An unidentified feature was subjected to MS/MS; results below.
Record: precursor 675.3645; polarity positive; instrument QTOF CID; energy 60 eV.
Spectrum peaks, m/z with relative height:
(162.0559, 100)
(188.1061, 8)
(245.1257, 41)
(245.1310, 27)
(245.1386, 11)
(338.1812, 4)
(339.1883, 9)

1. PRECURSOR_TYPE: [2M+H]+
2. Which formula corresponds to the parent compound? C20H23N3O2
3. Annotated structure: CNC(=O)c1cccc(C(=O)N2CCCC(Nc3ccccc3)C2)c1
